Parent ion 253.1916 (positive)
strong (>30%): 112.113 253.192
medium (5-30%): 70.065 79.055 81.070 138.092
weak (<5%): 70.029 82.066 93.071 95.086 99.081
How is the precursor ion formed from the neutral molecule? [M+H-H2O]+
neutral_monoisotopic_mass: 270.1943
Candidate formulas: C14H26N2O3 (+2.0 ppm), C7H23FN8O2 (+7.7 ppm), C14H26F4 (-8.1 ppm); 4 CHNOPSFCl formulas within 10 ppm
What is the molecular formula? C14H26N2O3
Substructure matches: alcohol, urea
Inferred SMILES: C(N(C(=O)NC1CCCOCC1)C1CC1)C(C)(C)O
Instrument: Bruker timsTOF Pro 2
Energy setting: 20/40/60 eV combined
CCS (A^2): 157.9
